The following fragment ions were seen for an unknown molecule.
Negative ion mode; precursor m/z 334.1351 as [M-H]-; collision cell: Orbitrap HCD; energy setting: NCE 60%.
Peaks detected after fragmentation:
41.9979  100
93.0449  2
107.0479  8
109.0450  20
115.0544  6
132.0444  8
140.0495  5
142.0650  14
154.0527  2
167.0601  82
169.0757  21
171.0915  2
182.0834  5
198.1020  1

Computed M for [M-H]-: 334.1351 + 1.0073 = 335.1424
Taking C20H18FN3O from the 23 candidates at 5 ppm (-3.0 ppm error, RDBE 13).
Going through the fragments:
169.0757 C11H9N2-, loss of C9H8FNO
167.0601 C11H7N2-, loss of C9H10FNO
142.0650 C10H8N-, loss of C10H9FN2O
132.0444 C8H6NO-, loss of C12H11FN2
109.0450 C7H6F-, loss of C13H11N3O
107.0479 C5H5N3-, loss of C15H12FO
41.9979 CNO-, loss of C19H17FN2; cyanate
Annotated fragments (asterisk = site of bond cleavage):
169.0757 *Cc1[nH]cnc1C(*)c1ccccc1
167.0601 *Cc1[nH]cnc1C(*)c1ccccc1
109.0450 *Cc1ccccc1F
This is 2-(2-FLUOROPHENYL)-1-{4-PHENYL-1H,4H,5H,6H,7H-IMIDAZO[4,5-C]PYRIDIN-5-YL}ETHAN-1-ONE (C20H18FN3O): O=C(Cc1ccccc1F)N1CCc2[nH]cnc2C1c1ccccc1
